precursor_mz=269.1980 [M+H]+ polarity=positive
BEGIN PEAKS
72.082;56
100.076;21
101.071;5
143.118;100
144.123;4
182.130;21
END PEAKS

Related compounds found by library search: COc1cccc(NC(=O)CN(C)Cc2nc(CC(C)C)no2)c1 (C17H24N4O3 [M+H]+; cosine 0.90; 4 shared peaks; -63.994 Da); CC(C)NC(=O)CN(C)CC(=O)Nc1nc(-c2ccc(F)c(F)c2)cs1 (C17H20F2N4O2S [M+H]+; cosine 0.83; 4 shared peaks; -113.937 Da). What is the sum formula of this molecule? C13H24N4O2. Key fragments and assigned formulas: 182.130 C9H16N3O+, 143.118 C7H15N2O+, 72.082 C4H10N+. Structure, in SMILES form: C(c1nnc(C(C)(C)C)o1)N(C)CC(=O)NC(C)C. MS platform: Bruker timsTOF Pro 2. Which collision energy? 40 eV. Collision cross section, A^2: 170.8.
